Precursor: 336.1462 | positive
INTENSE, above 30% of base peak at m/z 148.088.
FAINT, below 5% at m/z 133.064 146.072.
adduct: [M+H]+
formula: C18H17N5O2
groups: benzene ring, pyrrolidine, pyrimidine
name: 2-{2-[3-(2,3-dihydro-1-benzofuran-5-yl)-1,2,4-oxadiazol-5-yl]pyrrolidin-1-yl}pyrimidine
smiles: c1cnc(N2CCCC2c2nc(-c3ccc4c(c3)CCO4)no2)nc1
instrument: Bruker timsTOF Pro 2
collision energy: 40 eV
ccs: 181.2
